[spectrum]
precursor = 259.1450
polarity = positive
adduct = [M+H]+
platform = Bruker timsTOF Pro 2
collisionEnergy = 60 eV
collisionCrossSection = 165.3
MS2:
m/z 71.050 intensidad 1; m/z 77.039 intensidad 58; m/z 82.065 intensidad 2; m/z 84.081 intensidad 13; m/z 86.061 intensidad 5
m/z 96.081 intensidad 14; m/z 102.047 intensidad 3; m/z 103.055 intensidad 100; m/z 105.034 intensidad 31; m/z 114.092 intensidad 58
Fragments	114.092 C6H12NO+, 96.081 C6H10N+, 86.061 C4H8NO+, 84.081 C5H10N+, 77.039 C6H5+
Diagnostic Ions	84.081 = tetrahydropyridinium (piperidine type); 77.039 = phenyl
Formula	C15H18N2O2
Smiles	OC1CCCN(Cc2ncc(-c3ccccc3)o2)C1
